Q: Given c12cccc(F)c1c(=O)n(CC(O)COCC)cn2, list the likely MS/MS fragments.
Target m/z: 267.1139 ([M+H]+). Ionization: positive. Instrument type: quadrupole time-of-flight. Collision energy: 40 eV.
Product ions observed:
**DOMINANT, above 30% of base peak** 165.0467
**INTERMEDIATE, 5-30%** 138.0359 / 148.0198
**MINOR, below 5%** 110.0416 / 145.0403 / 147.0362
